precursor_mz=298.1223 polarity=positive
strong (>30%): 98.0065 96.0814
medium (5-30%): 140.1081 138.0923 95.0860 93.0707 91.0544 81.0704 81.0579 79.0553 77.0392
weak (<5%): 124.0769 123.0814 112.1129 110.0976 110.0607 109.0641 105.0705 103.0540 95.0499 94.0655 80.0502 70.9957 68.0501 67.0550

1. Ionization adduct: [M+H]+
2. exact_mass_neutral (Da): 297.1147
3. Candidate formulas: C11H13F2N7O (+0.2 ppm), C13H19N3O3S (+1.0 ppm), C14H20NO4P (+6.8 ppm), C13H22ClF2NS (+7.0 ppm), C15H17F2NO3 (-8.8 ppm); 32 CHNOPSFCl formulas within 10 ppm
4. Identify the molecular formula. C13H19N3O3S
5. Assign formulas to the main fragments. 140.1081 C8H14NO+; 138.0923 C8H12NO+; 98.0065 C4H4NS+; 96.0814 C6H10N+; 95.0860 C7H11+; 93.0707 C7H9+; 81.0704 C6H9+; 79.0553 C6H7+
6. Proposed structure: O=C(O)CCC1CCCN(C(=O)NCc2cscn2)C1
7. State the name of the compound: 3-(1-{[(1,3-thiazol-4-yl)methyl]carbamoyl}piperidin-3-yl)propanoic acid
8. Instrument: Bruker timsTOF Pro 2
9. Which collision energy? 60 eV
10. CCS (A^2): 164.6
